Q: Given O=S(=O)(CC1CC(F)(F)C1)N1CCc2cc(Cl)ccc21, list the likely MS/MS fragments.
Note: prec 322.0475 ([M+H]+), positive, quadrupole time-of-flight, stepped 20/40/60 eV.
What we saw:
tall (> 30 %)	117.0579, 152.0269, 168.0219, 215.9891 [C8H7ClNO2S+], 322.0481 [C13H15ClF2NO2S+]
medium (5–30 %)	125.0160, 151.0192, 199.9939
